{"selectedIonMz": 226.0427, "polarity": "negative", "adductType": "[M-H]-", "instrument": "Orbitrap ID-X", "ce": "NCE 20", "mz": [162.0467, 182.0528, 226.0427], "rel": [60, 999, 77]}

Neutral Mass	227.0506
Formula	C9H7F2N3O2
Fragments	182.0528 C8H6F2N3-; 162.0467 C8H5FN3-
Smiles	Cn1ncc2nc(C(F)F)c(C(=O)O)cc21
